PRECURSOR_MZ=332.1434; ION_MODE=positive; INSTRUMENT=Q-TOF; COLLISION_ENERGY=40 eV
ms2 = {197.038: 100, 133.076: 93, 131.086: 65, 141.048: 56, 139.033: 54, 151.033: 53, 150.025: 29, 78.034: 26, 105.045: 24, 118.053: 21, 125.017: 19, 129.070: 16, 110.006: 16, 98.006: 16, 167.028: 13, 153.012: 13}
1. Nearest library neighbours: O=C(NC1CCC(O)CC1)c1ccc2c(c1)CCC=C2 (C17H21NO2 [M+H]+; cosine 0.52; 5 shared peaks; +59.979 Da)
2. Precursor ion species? [M+H]+
3. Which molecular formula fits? C17H21N3O2S
4. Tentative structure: Cc1ccccc1C1CCN(c2ncccc2S(N)(=O)=O)CC1
